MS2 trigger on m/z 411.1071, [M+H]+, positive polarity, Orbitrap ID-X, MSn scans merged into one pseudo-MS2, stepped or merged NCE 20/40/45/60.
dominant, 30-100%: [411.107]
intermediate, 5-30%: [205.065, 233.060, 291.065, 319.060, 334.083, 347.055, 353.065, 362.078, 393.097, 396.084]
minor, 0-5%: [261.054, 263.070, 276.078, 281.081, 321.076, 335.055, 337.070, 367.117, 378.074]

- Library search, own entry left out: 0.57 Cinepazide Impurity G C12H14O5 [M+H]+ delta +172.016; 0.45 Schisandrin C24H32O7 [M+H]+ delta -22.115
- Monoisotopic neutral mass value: 410.1002
- Candidate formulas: C14H13F3N10S (+0.2 ppm), C22H18O8 (-0.8 ppm), C20H24Cl2N2OS (+2.9 ppm), C11H20ClFN10S2 (+2.9 ppm); 119 CHNOPSFCl formulas within 5 ppm
- Anyone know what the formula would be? C22H18O8
- Assign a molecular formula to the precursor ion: C22H19O8+
- Main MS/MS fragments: 396.084 C21H16O8+, 362.078 C21H14O6+, 334.083 C20H14O5+, 319.060 C19H11O5+, 291.065 C18H11O4+
- What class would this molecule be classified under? Lignans, neolignans and related compounds > Arylnaphthalene lignans
- Biosynthesis-based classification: Shikimates and Phenylpropanoids > Lignans
- Which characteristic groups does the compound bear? lactone; phenol; methoxy; benzene ring
- Canonical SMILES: COc1cc(-c2c3c(c(O)c4cc5c(cc24)OCO5)COC3=O)cc(OC)c1OC
- Exam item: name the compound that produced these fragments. Dehydropodophyllotoxin
- What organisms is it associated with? Hernandia ovigera, Hernandia guianensis, Condea verticillata, Sinopodophyllum hexandrum and 3 more
